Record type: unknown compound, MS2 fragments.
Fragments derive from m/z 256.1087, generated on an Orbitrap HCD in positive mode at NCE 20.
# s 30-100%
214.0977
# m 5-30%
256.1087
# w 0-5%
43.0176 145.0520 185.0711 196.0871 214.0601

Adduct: [M+H]+
Mass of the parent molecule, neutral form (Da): 255.1008
Q: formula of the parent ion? C14H14N3O2+
Formula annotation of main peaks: 214.0977 C12H12N3O+
Calculated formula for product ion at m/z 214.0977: C12H12N3O+
Observed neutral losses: C2H2O (ketene) to 214.0977
Which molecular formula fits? C14H13N3O2
Q: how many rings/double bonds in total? 10
Which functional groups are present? amide, lactam, nitrile, benzene ring, pyrrolidine
Proposed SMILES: CC(=O)N1CC(C#N)C2(C1)C(=O)Nc1ccccc12
